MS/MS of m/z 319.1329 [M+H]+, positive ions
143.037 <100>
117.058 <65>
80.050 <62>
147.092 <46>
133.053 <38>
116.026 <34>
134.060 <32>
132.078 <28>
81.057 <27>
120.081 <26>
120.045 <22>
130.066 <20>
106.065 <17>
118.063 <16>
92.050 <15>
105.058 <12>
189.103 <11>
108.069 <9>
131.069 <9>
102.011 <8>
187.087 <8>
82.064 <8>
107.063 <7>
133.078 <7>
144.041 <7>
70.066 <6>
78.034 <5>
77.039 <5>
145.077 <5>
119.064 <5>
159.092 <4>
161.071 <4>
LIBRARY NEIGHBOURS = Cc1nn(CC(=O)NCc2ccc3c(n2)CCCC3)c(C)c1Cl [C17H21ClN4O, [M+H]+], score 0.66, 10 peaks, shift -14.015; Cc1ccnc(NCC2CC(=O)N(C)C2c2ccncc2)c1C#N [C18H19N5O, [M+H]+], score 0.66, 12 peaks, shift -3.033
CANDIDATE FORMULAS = C16H19ClN4O (+2.8 ppm), C8H23ClN6O3S (+4.8 ppm), C11H16F6N4 (-7.2 ppm), C10H18N6O6 (-9.9 ppm); 55 CHNOPSFCl formulas within 10 ppm
FORMULA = C16H19ClN4O
FRAGMENTS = 147.092 C9H11N2+, 143.037 C6H8ClN2+, 117.058 C8H7N+, 81.057 C5H7N+, 80.050 C5H6N+
SMILES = Cc1nn(CC(=O)N2CCCC2c2ccccn2)c(C)c1Cl
INSTRUMENT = Bruker timsTOF Pro 2
COLLISION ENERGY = 60 eV
